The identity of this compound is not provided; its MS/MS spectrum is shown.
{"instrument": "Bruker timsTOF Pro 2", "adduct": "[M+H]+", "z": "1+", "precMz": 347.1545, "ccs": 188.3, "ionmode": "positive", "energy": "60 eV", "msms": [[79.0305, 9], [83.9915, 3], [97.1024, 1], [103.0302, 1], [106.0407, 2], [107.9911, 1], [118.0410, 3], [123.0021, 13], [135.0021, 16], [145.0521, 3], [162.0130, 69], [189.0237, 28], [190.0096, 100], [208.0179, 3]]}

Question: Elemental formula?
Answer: C17H22N4O2S
Question: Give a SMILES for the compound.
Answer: CC1CCCCC1OCCNC(=O)c1csc(-c2cnccn2)n1
